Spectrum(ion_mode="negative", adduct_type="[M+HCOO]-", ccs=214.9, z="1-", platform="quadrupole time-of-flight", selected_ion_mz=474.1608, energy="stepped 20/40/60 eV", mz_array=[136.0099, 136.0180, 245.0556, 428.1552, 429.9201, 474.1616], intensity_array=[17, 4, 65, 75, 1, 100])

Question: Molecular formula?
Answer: C21H24FN5O2S
Question: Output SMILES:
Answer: Cc1nn(Cc2ccc(F)cc2)c2sc(C(=O)N3CCCCC3CNC(N)=O)cc12
